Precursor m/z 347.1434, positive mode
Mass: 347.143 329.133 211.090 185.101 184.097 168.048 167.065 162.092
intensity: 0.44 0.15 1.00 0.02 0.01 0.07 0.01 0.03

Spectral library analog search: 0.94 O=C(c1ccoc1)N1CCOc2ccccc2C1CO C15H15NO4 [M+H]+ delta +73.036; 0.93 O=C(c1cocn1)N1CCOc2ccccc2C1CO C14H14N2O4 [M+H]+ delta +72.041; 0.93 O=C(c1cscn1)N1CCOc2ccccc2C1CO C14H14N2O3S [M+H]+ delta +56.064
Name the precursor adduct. [M+H]+
Formulas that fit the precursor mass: C18H22N2O3S (+2.9 ppm), C11H22F3N4O3P (-5.9 ppm), C15H24ClFN4S (-9.5 ppm); 79 CHNOPSFCl formulas within 10 ppm
So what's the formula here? C18H22N2O3S
Precursor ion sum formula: C18H23N2O3S+
Annotated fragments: 329.133 C18H21N2O2S+; 211.090 C10H15N2OS+; 168.048 C8H10NOS+; 162.092 C10H12NO+
List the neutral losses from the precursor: H2O (water) to 329.133
Connectivity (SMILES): CC(C)(C)c1nc(C(=O)N2CCOc3ccccc3C2CO)cs1
Instrument: Bruker timsTOF Pro 2
Which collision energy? 20 eV
Collision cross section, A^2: 181.7
